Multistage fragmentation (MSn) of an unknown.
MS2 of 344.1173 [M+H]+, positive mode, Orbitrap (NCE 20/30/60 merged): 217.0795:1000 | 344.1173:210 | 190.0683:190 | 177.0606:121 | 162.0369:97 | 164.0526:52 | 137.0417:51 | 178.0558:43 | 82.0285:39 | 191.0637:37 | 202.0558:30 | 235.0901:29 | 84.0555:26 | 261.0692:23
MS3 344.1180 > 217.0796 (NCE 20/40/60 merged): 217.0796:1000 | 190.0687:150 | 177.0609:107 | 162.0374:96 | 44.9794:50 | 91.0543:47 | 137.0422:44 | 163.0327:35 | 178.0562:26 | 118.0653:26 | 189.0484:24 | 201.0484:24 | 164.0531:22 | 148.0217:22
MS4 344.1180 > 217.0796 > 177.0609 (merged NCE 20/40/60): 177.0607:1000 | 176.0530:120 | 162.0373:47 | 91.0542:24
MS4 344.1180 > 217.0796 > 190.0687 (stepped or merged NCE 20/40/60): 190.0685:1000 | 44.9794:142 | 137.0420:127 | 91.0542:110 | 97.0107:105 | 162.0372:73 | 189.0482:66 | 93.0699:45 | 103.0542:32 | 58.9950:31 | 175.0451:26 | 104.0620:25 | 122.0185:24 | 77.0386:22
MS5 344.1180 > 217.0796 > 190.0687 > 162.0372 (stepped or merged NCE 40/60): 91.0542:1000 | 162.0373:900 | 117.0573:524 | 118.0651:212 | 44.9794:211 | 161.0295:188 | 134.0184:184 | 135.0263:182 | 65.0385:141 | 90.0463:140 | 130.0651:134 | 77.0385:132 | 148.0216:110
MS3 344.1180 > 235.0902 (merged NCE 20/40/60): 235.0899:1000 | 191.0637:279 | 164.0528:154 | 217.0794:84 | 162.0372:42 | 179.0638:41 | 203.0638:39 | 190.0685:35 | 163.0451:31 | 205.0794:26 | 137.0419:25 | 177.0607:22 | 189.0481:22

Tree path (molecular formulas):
C16H18N5O2S+ -(C4H5N3O2)-> C12H13N2S+ -(C2H2N)-> C10H11NS+
C16H18N5O2S+ -(C4H5N3O2)-> C12H13N2S+ -(CHN)-> C11H12NS+ -(C2H4)-> C9H8NS+
C16H18N5O2S+ -(C4H3N3O)-> C12H15N2OS+
Elemental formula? C16H17N5O2S. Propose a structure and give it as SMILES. c1cc(C)c2sc(N3CC(OC(=O)c4cn(C)nn4)C3)nc2c1C.
